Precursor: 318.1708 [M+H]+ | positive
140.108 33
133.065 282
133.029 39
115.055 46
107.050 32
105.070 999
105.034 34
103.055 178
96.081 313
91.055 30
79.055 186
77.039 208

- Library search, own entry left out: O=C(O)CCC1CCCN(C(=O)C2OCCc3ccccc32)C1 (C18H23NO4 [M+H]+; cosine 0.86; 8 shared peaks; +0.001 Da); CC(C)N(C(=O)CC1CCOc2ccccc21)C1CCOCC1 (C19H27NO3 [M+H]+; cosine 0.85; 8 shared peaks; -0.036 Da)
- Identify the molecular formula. C18H23NO4
- Assign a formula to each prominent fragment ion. 133.065 C9H9O+; 105.070 C8H9+; 96.081 C6H10N+
- m/z 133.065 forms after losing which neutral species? C9H15NO3
- Sum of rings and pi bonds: 8
- Canonical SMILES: O=C(O)CCC1CCCN(C(=O)C2CCOc3ccccc32)C1
- Which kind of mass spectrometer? Bruker timsTOF Pro 2
- Which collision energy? 60 eV
- Collision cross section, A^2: 172.9
